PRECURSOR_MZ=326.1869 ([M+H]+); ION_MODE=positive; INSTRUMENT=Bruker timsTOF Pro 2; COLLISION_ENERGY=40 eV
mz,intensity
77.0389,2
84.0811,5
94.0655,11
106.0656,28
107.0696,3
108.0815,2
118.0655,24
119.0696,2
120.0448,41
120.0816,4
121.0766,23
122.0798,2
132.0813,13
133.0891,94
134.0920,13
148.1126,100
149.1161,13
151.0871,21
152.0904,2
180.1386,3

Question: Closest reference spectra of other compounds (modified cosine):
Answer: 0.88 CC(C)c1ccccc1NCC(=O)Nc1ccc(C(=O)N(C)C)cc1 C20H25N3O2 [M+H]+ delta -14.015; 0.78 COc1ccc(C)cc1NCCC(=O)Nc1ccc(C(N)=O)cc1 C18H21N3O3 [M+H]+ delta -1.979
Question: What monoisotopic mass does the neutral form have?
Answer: 325.1790
Question: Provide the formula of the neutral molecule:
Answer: C19H23N3O2
Question: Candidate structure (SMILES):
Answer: CNC(=O)c1ccc(NC(=O)CNc2ccccc2C(C)C)cc1
